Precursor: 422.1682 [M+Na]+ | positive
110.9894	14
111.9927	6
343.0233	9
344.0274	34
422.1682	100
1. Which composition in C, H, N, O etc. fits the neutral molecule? C21H25N3O5
2. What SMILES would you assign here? COc1cccc(NC(=O)Nc2ccc3c(c2)N(C)C(=O)C(C)(C)CO3)c1OC
3. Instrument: Orbitrap ID-X
4. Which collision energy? NCE 20%
